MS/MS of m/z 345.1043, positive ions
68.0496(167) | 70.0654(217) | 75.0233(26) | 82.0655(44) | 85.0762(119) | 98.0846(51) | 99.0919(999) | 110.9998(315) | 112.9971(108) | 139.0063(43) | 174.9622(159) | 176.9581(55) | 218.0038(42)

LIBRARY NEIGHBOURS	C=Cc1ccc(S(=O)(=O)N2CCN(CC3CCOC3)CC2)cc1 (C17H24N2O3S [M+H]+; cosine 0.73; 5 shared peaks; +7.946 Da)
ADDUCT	[M+H]+
NEUTRAL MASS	344.0961
CANDIDATE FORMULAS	C13H15ClF2N6O (+1.8 ppm), C15H21ClN2O3S (+2.6 ppm), C24H12N2O (+6.0 ppm); 95 CHNOPSFCl formulas within 10 ppm
FORMULA	C15H21ClN2O3S
SMILES	CC(C)C(=O)N1CCCN(S(=O)(=O)c2ccccc2Cl)CC1
NAME	1-[4-(2-chlorobenzenesulfonyl)-1,4-diazepan-1-yl]-2-methylpropan-1-one
INSTRUMENT	Bruker timsTOF Pro 2
COLLISION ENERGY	60 eV
CCS	169.8
